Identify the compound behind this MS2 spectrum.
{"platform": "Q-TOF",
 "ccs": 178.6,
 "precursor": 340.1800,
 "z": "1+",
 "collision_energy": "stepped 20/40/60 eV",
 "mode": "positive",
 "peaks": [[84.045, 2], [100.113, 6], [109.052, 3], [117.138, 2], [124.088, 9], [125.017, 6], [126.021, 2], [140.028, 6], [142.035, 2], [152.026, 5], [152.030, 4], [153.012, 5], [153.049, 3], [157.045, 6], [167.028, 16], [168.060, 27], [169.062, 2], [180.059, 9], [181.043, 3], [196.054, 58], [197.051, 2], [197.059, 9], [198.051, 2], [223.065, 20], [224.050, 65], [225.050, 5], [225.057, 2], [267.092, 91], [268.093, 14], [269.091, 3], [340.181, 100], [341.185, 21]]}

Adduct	[M+H]+
Formula	C15H25N5O2S
Smiles	CCN(CC)CCNC(=O)Cc1csc(N2CCCNC2=O)n1
